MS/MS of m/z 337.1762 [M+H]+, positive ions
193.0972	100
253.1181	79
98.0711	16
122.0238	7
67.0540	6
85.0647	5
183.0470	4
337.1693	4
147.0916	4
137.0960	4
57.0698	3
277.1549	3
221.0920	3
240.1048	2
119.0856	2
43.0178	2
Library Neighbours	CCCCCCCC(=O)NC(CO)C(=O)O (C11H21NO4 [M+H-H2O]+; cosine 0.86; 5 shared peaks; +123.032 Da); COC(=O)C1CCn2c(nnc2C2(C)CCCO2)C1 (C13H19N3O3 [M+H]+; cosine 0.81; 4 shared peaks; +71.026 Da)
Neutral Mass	336.1685
Candidate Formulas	C17H24N2O5 (+1.2 ppm), C18H28N2S2 (-1.4 ppm), C18H20N6O (-2.8 ppm), C16H29ClO5 (-4.2 ppm); 20 CHNOPSFCl formulas within 5 ppm
Formula	C17H24N2O5
Precursor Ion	C17H25N2O5+
Diagnostic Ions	57.0698 = butyl cation
Smiles	COC(=O)C(NC(=O)c1ccnc(OC2CCOCC2)c1)C(C)C
Instrument	Orbitrap ID-X
Collision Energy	NCE 30%
